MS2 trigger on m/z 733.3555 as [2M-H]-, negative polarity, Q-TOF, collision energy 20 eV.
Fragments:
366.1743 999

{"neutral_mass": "367.1808", "formula": "C20H22FN5O", "precursor_ion": "C40H43F2N10O2-"}
